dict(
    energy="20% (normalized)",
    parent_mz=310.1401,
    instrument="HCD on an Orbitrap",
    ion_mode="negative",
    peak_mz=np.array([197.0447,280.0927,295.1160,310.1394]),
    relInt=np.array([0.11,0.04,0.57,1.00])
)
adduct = [M-H]-
formula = C14H21N3O5
fragments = 295.1160 C13H17N3O5-, 280.0927 C12H14N3O5-, 197.0447 C9H9O5-
class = Benzenoids > Benzene and substituted derivatives > Benzoic acids and derivatives
np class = Shikimates and Phenylpropanoids; Phenolic acids (C6-C1); Simple phenolic acids
name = Leonurine
smiles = C(CCOC(=O)c1cc(OC)c(O)c(OC)c1)CN=C(N)N
main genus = Leonurus
